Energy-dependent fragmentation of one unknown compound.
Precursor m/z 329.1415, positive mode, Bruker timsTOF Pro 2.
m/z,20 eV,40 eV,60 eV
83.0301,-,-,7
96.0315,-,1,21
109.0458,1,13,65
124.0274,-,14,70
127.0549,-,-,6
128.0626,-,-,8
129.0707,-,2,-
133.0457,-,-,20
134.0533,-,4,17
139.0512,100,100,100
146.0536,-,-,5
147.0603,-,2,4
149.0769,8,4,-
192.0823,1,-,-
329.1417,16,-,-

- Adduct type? [M+H]+
- What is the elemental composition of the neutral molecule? C17H17FN4O2
- Propose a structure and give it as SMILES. COc1cc(-c2nc(C3(c4cc(F)ccc4C)CC3)no2)nn1C
